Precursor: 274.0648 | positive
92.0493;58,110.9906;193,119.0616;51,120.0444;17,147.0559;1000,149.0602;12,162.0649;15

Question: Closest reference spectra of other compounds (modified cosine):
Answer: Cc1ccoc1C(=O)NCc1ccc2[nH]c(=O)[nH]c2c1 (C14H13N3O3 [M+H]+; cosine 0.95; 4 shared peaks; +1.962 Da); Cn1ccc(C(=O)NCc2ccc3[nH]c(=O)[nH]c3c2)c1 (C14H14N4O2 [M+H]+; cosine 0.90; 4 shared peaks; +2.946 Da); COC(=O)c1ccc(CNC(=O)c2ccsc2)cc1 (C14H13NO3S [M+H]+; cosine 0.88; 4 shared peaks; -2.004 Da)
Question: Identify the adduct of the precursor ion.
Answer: [M+H]+
Question: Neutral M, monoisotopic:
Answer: 273.0572
Question: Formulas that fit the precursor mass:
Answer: C11H5F2N7 (+0.3 ppm), C13H11N3O2S (+1.2 ppm), C8H11F4N3OS (+6.0 ppm), C15H12ClNO2 (+6.8 ppm); 35 CHNOPSFCl formulas within 10 ppm
Question: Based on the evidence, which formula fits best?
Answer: C13H11N3O2S
Question: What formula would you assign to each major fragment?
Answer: 147.0559 C8H7N2O+, 119.0616 C7H7N2+, 110.9906 C5H3OS+
Question: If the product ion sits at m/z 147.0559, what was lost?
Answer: C5H5NOS
Question: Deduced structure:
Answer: O=C(NCc1ccc2[nH]c(=O)[nH]c2c1)c1cccs1
Question: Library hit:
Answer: N-[(2-oxo-2,3-dihydro-1H-1,3-benzodiazol-5-yl)methyl]thiophene-2-carboxamide
Question: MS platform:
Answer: Bruker timsTOF Pro 2
Question: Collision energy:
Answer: 40 eV
Question: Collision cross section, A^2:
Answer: 172.0
